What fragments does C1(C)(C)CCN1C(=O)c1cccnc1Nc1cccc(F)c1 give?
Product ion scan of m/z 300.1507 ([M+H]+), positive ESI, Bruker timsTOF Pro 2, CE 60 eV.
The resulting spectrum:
75.0230/23 <C6H3+>
78.0339/21 <C5H4N+>
95.0294/72 <C6H4F+>
140.0499/35
167.0610/38
186.0593/43 <C11H7FN2+>
187.0664/38 <C11H8FN2+>
215.0620/100 <C12H8FN2O+>
Ion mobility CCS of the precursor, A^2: 174.8
